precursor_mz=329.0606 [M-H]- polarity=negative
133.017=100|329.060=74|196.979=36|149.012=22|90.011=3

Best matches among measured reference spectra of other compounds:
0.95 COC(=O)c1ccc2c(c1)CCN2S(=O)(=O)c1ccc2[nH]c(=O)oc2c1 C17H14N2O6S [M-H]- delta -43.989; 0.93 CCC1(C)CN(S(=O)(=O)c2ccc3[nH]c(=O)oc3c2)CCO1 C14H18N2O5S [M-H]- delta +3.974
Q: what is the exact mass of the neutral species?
330.0674
Possible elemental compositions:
C14H8F2N6O2 (+0.6 ppm), C16H14N2O4S (+1.4 ppm), C15H16ClFO5 (+2.6 ppm), C10H17Cl2F5N2 (-3.1 ppm), C9H19N2O7PS (+8.5 ppm); 91 CHNOPSFCl formulas within 10 ppm
Which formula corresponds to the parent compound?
C16H14N2O4S
What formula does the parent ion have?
C16H13N2O4S-
Inferred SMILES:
CC1CN(S(=O)(=O)c2ccc3[nH]c(=O)oc3c2)c2ccccc21
MS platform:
Bruker timsTOF Pro 2
Which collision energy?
20/40/60 eV combined
Collision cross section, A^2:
256.2
